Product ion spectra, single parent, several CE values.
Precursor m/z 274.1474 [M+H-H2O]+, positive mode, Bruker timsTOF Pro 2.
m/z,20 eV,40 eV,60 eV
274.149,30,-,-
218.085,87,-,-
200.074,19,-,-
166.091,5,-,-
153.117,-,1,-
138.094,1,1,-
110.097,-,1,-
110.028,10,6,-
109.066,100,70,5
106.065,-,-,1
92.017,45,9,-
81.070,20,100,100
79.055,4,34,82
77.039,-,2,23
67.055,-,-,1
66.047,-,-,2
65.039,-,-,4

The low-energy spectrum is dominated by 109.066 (C7H9O+), the high-energy spectrum by 81.070 (C6H9+).
fragments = 218.085 C9H16NO3S+; 200.074 C9H14NO2S+; 110.028 C2H8NO2S+; 109.066 C7H9O+; 92.017 C2H6NOS+; 81.070 C6H9+; 79.055 C6H7+
formula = C13H25NO4S
smiles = CC(C)(C)S(=O)(=O)CCNC(=O)C1(O)CCCCC1
